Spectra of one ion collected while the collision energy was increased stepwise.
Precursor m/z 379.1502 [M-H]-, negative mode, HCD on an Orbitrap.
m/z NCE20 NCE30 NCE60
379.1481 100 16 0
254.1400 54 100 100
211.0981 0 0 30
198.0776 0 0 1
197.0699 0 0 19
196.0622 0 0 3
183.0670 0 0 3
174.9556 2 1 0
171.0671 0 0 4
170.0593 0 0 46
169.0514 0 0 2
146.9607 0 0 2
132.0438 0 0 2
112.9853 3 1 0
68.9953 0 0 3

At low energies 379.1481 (C17H18F3N6O-) dominates the spectrum; 254.1400 (C14H16N5-) does so at high energies.
FRAGMENTS	254.1400 C14H16N5-; 211.0981 C12H11N4-; 197.0699 C10H7N5-; 170.0593 C9H6N4-
FORMULA	C17H19F3N6O
SMILES	CCC1CN(C(=O)NCC(F)(F)F)CC1c1cnc2cnc3[nH]ccc3n12
NAME	Upadacitinib
